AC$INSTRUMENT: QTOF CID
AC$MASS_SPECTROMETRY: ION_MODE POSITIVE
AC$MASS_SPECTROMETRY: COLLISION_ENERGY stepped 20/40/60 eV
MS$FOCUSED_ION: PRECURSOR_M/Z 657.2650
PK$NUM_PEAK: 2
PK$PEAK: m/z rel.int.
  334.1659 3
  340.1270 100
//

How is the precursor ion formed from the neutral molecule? [2M+Na]+. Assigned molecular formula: C16H19N3O4. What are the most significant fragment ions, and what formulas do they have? 340.1270 C16H19N3NaO4+.
